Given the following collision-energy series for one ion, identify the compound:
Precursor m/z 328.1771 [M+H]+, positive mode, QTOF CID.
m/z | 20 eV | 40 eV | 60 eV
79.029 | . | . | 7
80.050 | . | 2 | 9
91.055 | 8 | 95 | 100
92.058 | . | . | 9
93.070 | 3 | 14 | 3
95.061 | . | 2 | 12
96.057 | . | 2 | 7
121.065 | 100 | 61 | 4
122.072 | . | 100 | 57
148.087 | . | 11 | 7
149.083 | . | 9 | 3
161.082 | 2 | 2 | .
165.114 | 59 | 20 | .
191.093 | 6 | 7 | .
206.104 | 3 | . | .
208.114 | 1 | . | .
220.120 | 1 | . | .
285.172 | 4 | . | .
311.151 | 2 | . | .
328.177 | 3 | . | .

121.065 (C8H9O+) is most intense at low collision energy but is overtaken by 91.055 (C7H7+) at high collision energy.
Question: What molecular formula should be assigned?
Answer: C17H21N5O2
Question: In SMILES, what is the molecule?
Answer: COc1ccccc1CNC(=O)N1CCN(c2ncccn2)CC1
